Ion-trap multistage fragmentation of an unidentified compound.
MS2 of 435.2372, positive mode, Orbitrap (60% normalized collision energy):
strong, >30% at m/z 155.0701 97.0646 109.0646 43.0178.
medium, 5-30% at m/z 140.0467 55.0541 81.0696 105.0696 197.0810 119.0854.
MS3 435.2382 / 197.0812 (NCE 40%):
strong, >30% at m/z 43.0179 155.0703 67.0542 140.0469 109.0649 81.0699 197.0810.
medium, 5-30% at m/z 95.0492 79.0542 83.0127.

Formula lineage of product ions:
C24H35O7+, minus C14H22O3 gives C10H13O4+
The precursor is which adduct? [M+H]+. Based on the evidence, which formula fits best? C24H34O7. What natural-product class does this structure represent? Polyketides; Linear polyketides; Open-chain polyketides. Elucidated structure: COc1c(C)c(C(C)(O)C(O)C(C)=CC(C)=CC2(C)OC(C)C3(C)OC23)oc(=O)c1C. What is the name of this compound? Verrucosidinol.
